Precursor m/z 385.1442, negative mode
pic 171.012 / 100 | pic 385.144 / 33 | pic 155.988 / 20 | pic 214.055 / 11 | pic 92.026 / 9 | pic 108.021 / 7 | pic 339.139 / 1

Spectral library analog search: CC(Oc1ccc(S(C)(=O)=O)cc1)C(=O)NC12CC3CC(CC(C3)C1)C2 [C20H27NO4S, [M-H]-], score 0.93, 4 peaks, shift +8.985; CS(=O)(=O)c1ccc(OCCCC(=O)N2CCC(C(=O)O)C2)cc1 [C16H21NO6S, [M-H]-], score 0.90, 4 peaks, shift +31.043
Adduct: [M+HCOO]-
What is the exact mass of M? 340.1457
Which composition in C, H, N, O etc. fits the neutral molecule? C16H24N2O4S
Structure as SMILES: CS(=O)(=O)c1ccc(OCCNC(=O)NC2CCCCC2)cc1
MS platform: Bruker timsTOF Pro 2
Which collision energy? 20/40/60 eV combined
CCS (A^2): 190.1
